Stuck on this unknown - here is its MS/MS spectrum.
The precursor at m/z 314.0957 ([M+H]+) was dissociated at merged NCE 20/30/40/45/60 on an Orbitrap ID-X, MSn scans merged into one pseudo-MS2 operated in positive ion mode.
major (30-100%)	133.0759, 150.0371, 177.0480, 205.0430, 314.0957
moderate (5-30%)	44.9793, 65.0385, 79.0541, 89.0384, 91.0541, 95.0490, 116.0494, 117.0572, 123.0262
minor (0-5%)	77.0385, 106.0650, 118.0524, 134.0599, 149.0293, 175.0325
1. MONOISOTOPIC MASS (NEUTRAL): 313.0885
2. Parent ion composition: C16H16N3O2S+
3. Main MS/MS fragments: 205.0430 C10H9N2OS+; 177.0480 C9H9N2S+; 79.0541 C6H7+
4. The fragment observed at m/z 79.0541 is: C6H7+
5. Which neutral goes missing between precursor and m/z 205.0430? C6H7NO
6. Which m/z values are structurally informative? 77.0385 = phenyl
7. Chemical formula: C16H15N3O2S
8. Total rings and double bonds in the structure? 11
9. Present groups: amide, phenol, benzene ring, pyridine, thiophene
10. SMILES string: Cc1cc(C)c2c(N)c(C(=O)Nc3cccc(O)c3)sc2n1
